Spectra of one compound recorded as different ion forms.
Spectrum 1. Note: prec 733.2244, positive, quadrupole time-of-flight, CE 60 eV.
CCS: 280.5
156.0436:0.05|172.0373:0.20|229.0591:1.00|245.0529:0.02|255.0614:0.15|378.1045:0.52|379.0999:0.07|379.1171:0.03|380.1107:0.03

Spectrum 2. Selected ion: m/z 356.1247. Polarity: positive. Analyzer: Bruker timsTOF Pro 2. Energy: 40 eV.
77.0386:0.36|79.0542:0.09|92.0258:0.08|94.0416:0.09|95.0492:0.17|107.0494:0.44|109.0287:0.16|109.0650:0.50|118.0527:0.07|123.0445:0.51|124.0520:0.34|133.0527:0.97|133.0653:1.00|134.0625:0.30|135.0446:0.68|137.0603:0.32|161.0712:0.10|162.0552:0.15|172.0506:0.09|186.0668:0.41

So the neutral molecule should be 355.1176 from 733.2244 as [2M+Na]+; 355.1174 from 356.1247 as [M+H]+.
1. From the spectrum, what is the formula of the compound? C18H17N3O5
2. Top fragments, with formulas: from the [2M+Na]+ precursor, 172.0373 C8H7NNaO2+
3. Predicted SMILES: COc1ccc(OCC(=O)Nc2nonc2-c2ccc(OC)cc2)cc1
